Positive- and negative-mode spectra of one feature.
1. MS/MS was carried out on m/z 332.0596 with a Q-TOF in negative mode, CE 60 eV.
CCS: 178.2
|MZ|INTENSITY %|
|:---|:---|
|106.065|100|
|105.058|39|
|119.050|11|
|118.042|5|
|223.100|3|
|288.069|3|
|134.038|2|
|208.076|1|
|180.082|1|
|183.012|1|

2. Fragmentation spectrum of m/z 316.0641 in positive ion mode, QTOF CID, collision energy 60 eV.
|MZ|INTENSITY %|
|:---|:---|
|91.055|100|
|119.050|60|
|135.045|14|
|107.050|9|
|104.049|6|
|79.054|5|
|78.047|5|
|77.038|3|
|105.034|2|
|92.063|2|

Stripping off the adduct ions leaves 333.0669 from 332.0596 as [M-H]-; 333.0674 from 316.0641 as [M+H-H2O]+.
Chemical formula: C16H15NO5S
Annotate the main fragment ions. from the [M+H-H2O]+ precursor, 135.045 C8H7O2+, 119.050 C8H7O+, 107.050 C7H7O+, 104.049 C7H6N+, 91.055 C7H7+
Candidate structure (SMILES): Cc1cc(NS(=O)(=O)c2ccc3c(c2)CCO3)ccc1C(=O)O
